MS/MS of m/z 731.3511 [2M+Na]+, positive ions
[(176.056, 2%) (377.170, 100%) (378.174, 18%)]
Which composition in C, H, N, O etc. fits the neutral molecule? C18H22N6O2
What's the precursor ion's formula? C36H44N12NaO4+
Report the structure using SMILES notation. Cn1nnnc1CCNC(=O)N1CCC2(C=Cc3ccccc3O2)CC1
Instrument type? Bruker timsTOF Pro 2
Which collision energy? 40 eV
CCS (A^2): 268.5
